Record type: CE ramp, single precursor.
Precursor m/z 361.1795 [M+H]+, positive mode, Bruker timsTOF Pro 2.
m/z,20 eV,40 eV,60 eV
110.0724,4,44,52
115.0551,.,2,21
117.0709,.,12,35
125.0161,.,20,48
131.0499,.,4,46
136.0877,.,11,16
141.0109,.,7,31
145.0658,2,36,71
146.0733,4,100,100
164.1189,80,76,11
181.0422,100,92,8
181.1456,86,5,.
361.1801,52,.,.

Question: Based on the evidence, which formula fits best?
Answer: C19H25ClN4O
Question: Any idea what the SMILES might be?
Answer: Cc1cc(N2CCC(NC3CCCOc4c(Cl)cccc43)CC2)[nH]n1
